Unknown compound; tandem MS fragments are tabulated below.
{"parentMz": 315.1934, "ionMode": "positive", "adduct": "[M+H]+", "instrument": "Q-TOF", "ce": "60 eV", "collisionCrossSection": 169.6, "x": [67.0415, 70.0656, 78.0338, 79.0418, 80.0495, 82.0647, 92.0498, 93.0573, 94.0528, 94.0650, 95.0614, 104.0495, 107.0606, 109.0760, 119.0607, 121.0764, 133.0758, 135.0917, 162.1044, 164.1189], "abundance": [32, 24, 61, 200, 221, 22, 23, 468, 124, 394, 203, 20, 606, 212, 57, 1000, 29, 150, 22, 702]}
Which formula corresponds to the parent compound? C16H22N6O
Can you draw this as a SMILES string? Cn1cc(CCNC(=O)N2CCN(c3ccncc3)CC2)cn1
